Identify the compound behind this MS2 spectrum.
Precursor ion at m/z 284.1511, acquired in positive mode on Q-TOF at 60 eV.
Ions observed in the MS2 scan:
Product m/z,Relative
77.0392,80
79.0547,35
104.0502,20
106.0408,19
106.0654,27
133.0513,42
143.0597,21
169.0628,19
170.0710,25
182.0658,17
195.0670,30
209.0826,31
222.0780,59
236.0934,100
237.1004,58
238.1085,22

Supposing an [M+H]+ ion, M works out to 284.1511 - 1.0073 = 283.1438 Da.
Formula: C15H17N5O, +1.8 ppm, RDBE 10 (one of 16 candidates at 10 ppm).
Main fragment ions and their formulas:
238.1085 C13H12N5+, loss of ethanol (C2H6O)
236.0934 C13H10N5+, loss of C2H8O
222.0780 C12H8N5+, loss of C3H10O
209.0826 C12H9N4+, loss of C3H9NO
195.0670 C11H7N4+, loss of C4H11NO
133.0513 C6H5N4+, loss of C9H13NO
106.0654 C7H8N+, loss of C8H10N4O
79.0547 C6H7+, loss of C9H11N5O
77.0392 C6H5+, loss of C9H13N5O; phenyl
Annotated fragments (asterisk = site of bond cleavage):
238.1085 *Cc1cccc(Nc2ncnc3c2ncn3C)c1
236.0934 *Cc1cccc(Nc2ncnc3c2ncn3C)c1
222.0780 *c1cccc(Nc2ncnc3c2ncn3C)c1
133.0513 *c1ncnc2c1ncn2C
Best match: N-[3-(ethoxymethyl)phenyl]-9-methyl-9H-purin-6-amine (C15H17N5O), SMILES CCOCc1cccc(Nc2ncnc3c2ncn3C)c1
